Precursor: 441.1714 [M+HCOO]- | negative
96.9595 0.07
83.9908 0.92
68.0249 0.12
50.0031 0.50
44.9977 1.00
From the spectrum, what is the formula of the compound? C20H24N6OS. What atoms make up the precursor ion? C21H25N6O3S-. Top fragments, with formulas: 83.9908 C3H2NS-; 68.0249 C2H2N3-; 50.0031 C3N-. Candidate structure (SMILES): O=C(CN1CCC(Cn2ccnn2)CC1)NC(c1ccccc1)c1nccs1. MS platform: Orbitrap ID-X. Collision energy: NCE 60%.
